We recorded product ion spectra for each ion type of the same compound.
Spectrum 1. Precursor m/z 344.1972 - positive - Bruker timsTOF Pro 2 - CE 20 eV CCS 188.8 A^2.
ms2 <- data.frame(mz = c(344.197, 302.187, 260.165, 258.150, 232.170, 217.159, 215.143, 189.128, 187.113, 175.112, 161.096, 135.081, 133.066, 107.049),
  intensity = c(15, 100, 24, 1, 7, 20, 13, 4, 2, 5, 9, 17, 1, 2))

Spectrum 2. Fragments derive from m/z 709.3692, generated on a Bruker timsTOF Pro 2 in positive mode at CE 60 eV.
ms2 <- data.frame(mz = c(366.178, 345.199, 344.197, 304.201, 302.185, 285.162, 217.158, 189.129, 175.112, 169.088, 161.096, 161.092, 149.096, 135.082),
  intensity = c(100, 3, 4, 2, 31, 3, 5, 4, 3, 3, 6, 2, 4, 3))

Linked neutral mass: 343.1899 from 344.1972 as [M+H]+, 343.1900 from 709.3692 as [2M+Na]+
Question: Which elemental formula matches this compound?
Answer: C19H25N3O3
Question: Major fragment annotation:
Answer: from the [2M+Na]+ precursor, 366.178 C19H25N3NaO3+, 217.158 C15H21O+, 189.129 C13H17O+, 161.096 C11H13O+, 149.096 C10H13O+
Question: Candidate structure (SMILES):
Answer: CCOc1ccc(CCC2CCN(C(=O)c3noc(C)n3)CC2)cc1
